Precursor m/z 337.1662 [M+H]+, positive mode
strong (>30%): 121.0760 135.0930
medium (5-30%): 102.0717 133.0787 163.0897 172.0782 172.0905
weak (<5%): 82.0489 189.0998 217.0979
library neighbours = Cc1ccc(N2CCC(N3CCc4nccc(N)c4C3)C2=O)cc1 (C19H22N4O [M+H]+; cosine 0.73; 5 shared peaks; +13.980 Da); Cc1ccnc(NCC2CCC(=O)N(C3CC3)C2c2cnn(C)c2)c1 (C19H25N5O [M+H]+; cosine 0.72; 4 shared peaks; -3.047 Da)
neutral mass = 336.1598
candidate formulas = C16H21FN4O3 (-2.5 ppm), C12H25FN6S2 (+6.9 ppm), C13H25ClN4O4 (+7.4 ppm), C17H19F3N4 (+8.2 ppm), C14H18F2N8 (-9.9 ppm); 44 CHNOPSFCl formulas within 10 ppm
formula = C16H21FN4O3
fragments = 172.0782 C8H11FNO2+; 135.0930 C5H12FN2O+; 133.0787 C5H10FN2O+; 121.0760 C7H9N2+; 102.0717 C5H9FN+
smiles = CN1C(=O)COC(C(=O)NCC2CC(F)CN2)C1c1cccnc1
instrument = Bruker timsTOF Pro 2
collision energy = 40 eV
ccs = 194.5
